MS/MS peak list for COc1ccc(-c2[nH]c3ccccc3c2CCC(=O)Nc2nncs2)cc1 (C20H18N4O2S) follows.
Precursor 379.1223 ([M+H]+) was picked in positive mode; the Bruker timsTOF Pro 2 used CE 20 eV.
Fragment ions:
m=236.1075 i=100,
m=379.1233 i=11,
m=278.1184 i=9,
m=102.0127 i=5
